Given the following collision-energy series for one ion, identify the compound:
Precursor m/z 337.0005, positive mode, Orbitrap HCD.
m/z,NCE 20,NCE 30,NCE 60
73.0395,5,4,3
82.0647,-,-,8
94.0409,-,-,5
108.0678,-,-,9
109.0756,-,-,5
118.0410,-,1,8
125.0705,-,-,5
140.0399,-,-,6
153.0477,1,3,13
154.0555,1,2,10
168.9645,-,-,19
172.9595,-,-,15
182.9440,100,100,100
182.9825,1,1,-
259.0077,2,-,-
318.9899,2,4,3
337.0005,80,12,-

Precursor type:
[M+H]+
MS2 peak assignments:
182.9440 C7H4BrO+, 168.9645 C7H6Br+, 154.0555 C7H10N2S+, 153.0477 C7H9N2S+
What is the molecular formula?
C14H13BrN2OS
What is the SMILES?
Cc1cc(C)nc(SCC(=O)c2ccc(Br)cc2)n1
